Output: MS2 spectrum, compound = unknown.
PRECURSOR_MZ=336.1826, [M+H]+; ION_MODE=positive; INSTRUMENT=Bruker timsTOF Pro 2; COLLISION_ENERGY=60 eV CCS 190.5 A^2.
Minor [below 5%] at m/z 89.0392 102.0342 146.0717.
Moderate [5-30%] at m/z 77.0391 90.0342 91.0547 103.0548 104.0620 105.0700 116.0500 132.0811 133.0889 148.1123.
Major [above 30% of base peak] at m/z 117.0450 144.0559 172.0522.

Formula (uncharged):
C19H21N5O
Give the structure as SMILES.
CN(C)CC(NC(=O)c1ccc(-c2ncn[nH]2)cc1)c1ccccc1
